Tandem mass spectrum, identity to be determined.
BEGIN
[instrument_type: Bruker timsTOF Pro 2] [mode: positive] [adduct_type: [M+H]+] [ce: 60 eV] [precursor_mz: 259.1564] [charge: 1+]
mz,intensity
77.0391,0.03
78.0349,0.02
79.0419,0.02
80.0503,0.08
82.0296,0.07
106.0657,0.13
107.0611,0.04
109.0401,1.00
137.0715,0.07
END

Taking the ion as [M+H]+, the neutral mass is 259.1564 - 1.0073 = 258.1491 Da.
Formula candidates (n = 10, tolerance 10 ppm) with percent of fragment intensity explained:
C11H19FN4O2 -0.3 ppm, 100%
C12H23N2O2P -2.3 ppm, 100%
C14H18N4O +4.1 ppm, 100%
C11H22N4OS -8.9 ppm, 100%
Tied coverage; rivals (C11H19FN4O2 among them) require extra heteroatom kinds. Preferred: C14H18N4O, +4.1 ppm, RDBE 8.
How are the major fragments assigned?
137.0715 C7H9N2O+, loss of C7H10N2
109.0401 C5H5N2O+, loss of C9H14N2
107.0611 C6H7N2+, loss of C8H12N2O
106.0657 C7H8N+, loss of C7H11N3O
80.0503 C5H6N+, loss of C9H13N3O
Putative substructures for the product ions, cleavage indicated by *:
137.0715 *C(=O)c1cnn(CC)c1C
109.0401 *C(=O)c1cnn(*)c1C
107.0611 *c1cnn(CC)c1C
106.0657 *C(C)c1cccnc1
The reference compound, CCn1ncc(C(=O)NC(C)c2cccnc2)c1C, has the formula C14H18N4O.
